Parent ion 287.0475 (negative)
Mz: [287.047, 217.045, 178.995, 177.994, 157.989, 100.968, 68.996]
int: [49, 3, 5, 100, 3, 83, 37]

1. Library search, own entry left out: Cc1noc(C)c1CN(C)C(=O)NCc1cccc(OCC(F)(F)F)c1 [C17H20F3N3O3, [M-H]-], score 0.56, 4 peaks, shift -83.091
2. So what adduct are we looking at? [M-H]-
3. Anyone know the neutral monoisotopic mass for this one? 288.0544
4. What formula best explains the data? C12H11F3N2OS
5. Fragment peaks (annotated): 217.045 C11H9N2OS-, 177.994 C6H3F3NS-, 157.989 C6H2F2NS-, 100.968 CF3S-, 68.996 CF3-
6. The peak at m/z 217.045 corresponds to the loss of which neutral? CHF3
7. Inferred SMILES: O=C(NC1CC=CC1)c1cccnc1SC(F)(F)F
8. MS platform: Bruker timsTOF Pro 2
9. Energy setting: 20 eV
10. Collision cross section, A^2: 170.8
